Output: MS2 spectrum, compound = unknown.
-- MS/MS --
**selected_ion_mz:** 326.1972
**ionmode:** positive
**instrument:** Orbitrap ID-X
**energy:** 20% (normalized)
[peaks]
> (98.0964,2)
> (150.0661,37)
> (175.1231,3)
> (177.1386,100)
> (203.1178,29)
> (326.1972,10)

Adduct [M+H]+ -> M = 326.1972 - 1.0073 = 325.1899 Da
Filtering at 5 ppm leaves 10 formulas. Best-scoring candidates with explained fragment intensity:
C18H31NS2 +0.4 ppm, 1%
C18H23N5O -1.0 ppm, 100%
C10H25ClFN9 -1.9 ppm, 78%
C15H24FN5O2 -4.6 ppm, 100%
Tie-break: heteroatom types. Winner C18H23N5O (-1.0 ppm, RDBE 10); runner-up C15H24FN5O2 needs more element kinds.
Assign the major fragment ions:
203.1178 C12H15N2O+, loss of C6H9N3
177.1386 C11H17N2+, loss of C7H7N3O
175.1231 C11H15N2+, loss of C7H9N3O
150.0661 C7H8N3O+, loss of C11H16N2
Confirmed: c1cc(C2CCCCCN2C(=O)NCc2ccnc(C)n2)ccn1 (C18H23N5O).
